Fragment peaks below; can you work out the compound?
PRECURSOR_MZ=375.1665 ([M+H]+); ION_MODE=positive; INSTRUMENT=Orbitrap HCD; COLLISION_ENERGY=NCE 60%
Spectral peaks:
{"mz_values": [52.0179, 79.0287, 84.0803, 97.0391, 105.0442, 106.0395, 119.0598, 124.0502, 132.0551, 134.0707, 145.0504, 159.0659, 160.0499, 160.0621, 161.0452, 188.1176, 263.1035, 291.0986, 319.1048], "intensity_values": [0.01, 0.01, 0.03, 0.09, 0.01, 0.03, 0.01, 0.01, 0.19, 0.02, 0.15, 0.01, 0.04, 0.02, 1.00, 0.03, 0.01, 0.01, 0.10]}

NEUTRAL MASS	374.1604
FORMULA	C19H18N8O
GROUPS	pyridine, imidazole, pyrazole
SMILES	n12ccncc1ncc2-c1noc(-c2cc(C)nc3c2cnn3C(C)CC)n1
